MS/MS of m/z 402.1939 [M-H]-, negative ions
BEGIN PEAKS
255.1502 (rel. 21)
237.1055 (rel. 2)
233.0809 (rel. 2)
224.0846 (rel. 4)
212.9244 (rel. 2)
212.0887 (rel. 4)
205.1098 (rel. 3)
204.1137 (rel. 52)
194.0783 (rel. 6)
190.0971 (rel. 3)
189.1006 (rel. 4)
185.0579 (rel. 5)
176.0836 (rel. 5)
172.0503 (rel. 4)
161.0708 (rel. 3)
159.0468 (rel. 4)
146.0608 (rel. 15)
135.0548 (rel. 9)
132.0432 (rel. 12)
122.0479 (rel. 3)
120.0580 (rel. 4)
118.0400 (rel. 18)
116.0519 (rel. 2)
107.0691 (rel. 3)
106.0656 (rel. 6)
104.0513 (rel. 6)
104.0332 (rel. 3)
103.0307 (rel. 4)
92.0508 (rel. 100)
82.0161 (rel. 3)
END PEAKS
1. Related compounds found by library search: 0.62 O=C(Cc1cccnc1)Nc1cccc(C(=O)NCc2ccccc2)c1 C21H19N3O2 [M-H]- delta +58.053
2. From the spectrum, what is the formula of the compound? C23H25N5O2
3. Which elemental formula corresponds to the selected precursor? C23H24N5O2-
4. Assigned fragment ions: 255.1502 C16H19N2O-, 204.1137 C11H14N3O-, 146.0608 C9H8NO-, 135.0548 C7H7N2O-, 132.0432 C8H6NO-, 118.0400 C6H4N3-, 104.0513 C7H6N-, 92.0508 C6H6N-
5. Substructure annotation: amide, tertiary amine, benzene ring, pyridine, pyrrolidine
6. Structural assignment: n1c(-c2cccnc2)noc1C12CCCC1CN(CCC(=O)Nc1ccccc1)C2
7. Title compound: 3-[(3aS,6aS)-3a-[3-(pyridin-3-yl)-1,2,4-oxadiazol-5-yl]-octahydrocyclopenta[c]pyrrol-2-yl]-N-phenylpropanamide
8. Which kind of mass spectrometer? Bruker timsTOF Pro 2
9. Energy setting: 60 eV
10. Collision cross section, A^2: 205.4
